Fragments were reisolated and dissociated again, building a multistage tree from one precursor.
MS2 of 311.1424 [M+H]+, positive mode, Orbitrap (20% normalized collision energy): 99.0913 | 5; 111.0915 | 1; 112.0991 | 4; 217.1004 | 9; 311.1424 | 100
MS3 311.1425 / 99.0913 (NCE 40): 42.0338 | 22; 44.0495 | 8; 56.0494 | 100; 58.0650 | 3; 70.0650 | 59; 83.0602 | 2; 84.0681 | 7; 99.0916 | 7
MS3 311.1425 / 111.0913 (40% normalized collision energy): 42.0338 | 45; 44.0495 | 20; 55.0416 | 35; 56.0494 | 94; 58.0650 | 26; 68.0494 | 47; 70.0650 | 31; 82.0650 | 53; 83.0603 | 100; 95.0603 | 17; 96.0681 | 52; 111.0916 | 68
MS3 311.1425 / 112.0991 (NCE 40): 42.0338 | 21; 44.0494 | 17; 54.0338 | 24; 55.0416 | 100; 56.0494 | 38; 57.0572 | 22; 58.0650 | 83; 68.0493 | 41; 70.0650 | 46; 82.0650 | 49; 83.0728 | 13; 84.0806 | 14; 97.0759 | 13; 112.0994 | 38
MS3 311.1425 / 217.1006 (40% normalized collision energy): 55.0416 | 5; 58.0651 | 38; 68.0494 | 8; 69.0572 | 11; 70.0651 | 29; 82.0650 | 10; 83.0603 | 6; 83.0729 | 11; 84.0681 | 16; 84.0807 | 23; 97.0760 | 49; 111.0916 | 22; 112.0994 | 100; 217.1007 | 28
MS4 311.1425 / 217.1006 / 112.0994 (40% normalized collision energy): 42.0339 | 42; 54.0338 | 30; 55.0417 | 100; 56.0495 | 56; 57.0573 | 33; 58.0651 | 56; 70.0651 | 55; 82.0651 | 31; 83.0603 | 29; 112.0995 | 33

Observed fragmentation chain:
C15H23N2O3S+, minus C10H12O3S gives C5H11N2+
C15H23N2O3S+, minus C9H12O3S gives C6H11N2+
C15H23N2O3S+, minus C9H11O3S gives C6H12N2+
C15H23N2O3S+, minus C6H6O gives C9H17N2O2S+, minus C3H5O2S gives C6H12N2+
Chemical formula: C15H22N2O3S
Proposed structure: O=S(=O)(C1CC1)N1CCN(CCOc2ccccc2)CC1
